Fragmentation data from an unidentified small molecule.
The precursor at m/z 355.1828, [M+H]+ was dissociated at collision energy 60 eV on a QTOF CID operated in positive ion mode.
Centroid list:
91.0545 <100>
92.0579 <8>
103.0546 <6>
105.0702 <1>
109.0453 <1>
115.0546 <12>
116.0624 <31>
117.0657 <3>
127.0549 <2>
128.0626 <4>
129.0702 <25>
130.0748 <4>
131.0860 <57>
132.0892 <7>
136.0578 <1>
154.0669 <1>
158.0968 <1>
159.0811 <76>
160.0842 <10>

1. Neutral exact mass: 354.1744
2. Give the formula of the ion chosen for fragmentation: C21H24FN2O2+
3. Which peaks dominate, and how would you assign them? 131.0860 C10H11+; 116.0624 C9H8+; 91.0545 C7H7+
4. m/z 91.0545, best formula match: C7H7+
5. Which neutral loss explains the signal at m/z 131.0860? C11H13FN2O2
6. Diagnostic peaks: 91.0545 = benzyl/tropylium
7. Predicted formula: C21H23FN2O2
8. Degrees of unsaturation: 11
9. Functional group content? amide; aniline nitrogen; benzene ring; morpholine; aryl fluoride
10. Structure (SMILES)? O=C(Nc1cc(F)cc(N2CCOCC2)c1)c1ccc2c(c1)CCCC2
